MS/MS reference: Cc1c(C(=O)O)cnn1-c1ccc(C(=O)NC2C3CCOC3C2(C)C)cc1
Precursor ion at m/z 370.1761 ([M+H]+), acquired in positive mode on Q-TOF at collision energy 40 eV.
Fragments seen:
    125.0974 (3) "C8H13O+"
    185.0713 (3) "C11H9N2O+"
    201.0667 (6) "C11H9N2O2+"
    202.0741 (9) "C11H10N2O2+"
    203.0818 (3) "C11H11N2O2+"
    229.0616 (100) "C12H9N2O3+"
    246.0888 (3) "C12H12N3O3+"
    300.1362 (9) "C16H18N3O3+"
    370.1765 (3) "C20H24N3O4+"
